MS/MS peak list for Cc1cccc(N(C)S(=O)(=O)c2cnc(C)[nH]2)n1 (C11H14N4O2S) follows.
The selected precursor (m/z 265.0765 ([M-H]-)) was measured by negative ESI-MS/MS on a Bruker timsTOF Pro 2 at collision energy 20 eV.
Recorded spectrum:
mzs = [265.077, 144.000, 96.033, 80.038];
intensities = [100, 86, 33, 6];
ann = ["C11H13N4O2S-", "C4H4N2O2S-", "", "C4H4N2-"]
CCS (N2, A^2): 159.0
